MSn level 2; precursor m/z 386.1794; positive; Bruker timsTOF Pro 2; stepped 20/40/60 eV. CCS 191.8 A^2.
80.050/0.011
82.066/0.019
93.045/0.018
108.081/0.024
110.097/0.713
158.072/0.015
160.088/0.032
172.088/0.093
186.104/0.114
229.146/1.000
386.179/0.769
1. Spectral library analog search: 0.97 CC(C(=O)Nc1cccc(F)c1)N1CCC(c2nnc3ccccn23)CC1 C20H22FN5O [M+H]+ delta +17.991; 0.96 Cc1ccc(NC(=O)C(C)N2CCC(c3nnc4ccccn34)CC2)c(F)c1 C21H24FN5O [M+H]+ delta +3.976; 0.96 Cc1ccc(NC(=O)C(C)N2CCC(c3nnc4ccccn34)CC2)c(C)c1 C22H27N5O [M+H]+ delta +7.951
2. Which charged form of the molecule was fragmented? [M+H]+
3. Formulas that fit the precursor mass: C20H21F2N5O (+1.8 ppm), C17H34Cl2NO2P (+4.4 ppm), C19H25F2NO5 (+5.3 ppm); 76 CHNOPSFCl formulas within 10 ppm
4. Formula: C20H21F2N5O
5. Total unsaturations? 12
6. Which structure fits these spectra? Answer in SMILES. CC(C(=O)Nc1ccc(F)cc1F)N1CCC(c2nnc3ccccn23)CC1
